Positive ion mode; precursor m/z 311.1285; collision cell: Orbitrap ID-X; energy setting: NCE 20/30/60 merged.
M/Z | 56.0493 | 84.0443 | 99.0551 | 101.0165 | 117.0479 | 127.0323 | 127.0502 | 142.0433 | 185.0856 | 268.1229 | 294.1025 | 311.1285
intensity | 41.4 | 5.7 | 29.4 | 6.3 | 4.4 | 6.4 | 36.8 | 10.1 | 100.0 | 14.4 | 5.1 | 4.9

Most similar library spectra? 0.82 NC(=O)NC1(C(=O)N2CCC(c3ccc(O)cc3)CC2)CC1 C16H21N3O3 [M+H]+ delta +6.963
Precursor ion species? [M+H]+
Empirical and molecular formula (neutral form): C12H18N6O2S
Assigned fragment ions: 185.0856 C7H13N4S+; 127.0502 C5H7N2O2+; 56.0493 C3H6N+
What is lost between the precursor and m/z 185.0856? C5H6N2O2
Connectivity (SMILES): Cc1nsc(N2CCN(C(=O)C3(NC(N)=O)CC3)CC2)n1
